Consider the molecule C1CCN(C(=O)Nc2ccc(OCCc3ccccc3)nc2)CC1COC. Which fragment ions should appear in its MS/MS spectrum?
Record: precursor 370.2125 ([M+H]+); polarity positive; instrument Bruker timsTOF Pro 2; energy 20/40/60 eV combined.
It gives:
79.055 (9)
103.055 (11)
105.071 (97)
130.124 (15)
137.035 (18)
241.098 (19)
266.151 (10)
370.213 (100)
Collision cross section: 191.5
